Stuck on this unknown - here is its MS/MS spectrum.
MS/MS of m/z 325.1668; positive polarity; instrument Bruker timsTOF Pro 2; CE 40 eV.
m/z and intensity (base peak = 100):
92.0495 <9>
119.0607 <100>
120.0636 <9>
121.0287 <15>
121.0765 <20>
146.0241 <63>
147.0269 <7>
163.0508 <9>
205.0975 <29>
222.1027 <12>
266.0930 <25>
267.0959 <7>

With [M+H]+ as the ion type, we get M = 325.1668 - 1.0073 = 324.1595.
Note: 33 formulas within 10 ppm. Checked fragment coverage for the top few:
C15H21FN4O3 -0.8 ppm, 81%
C16H25N2O3P -2.3 ppm, 81%
C18H20N4O2 +2.8 ppm, 93%
C15H24N4O2S -7.6 ppm, 83%
C18H20N4O2 (+2.8 ppm, RDBE 11) gives the best fit to the product ions.
Main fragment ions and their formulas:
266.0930 C15H12N3O2+, loss of C3H9N
205.0975 C11H13N2O2+, loss of C7H8N2
146.0241 C8H4NO2+, loss of C10H17N3
121.0765 C7H9N2+, loss of C11H12N2O2
119.0607 C7H7N2+, loss of C11H14N2O2
Suggested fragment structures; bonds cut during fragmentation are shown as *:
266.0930 *C(=O)c1ccc(NC(=O)c2ccnc(C3CC3)n2)cc1
205.0975 *C(=O)Nc1ccc(C(=O)NCCC)cc1
146.0241 *C(=O)Nc1ccc(C(*)=O)cc1
121.0765 *c1ccnc(C2CC2)n1
With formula C18H20N4O2, the structure that explains the spectrum is CCCNC(=O)c1ccc(NC(=O)c2ccnc(C3CC3)n2)cc1.
